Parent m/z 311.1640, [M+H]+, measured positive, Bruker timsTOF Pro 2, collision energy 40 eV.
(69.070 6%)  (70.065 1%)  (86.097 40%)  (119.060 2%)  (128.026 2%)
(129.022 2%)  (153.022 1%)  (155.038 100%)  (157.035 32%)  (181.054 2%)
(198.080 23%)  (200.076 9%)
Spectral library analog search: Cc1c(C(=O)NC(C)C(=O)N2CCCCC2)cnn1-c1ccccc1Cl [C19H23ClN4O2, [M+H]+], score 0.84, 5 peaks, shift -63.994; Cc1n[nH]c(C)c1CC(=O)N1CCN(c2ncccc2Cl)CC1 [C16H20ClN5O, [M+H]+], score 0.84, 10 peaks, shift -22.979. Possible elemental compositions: C15H23ClN4O (+2.2 ppm), C14H27ClO5 (+6.5 ppm), C8H17F3N10 (-7.3 ppm), C8H19F5N6O (+8.6 ppm), C12H27ClN4OS (-8.7 ppm); 32 CHNOPSFCl formulas within 10 ppm. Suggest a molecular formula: C15H23ClN4O. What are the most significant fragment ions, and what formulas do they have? 198.080 C9H13ClN3+, 155.038 C7H8ClN2+, 86.097 C5H12N+. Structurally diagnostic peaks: 86.097 = leucine/isoleucine immonium. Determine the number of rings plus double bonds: 6. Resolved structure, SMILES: CCC(C)C(N)C(=O)N1CCN(c2ncccc2Cl)CC1. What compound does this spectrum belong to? (2S,3S)-2-amino-1-[4-(3-chloropyridin-2-yl)piperazin-1-yl]-3-methylpentan-1-one.
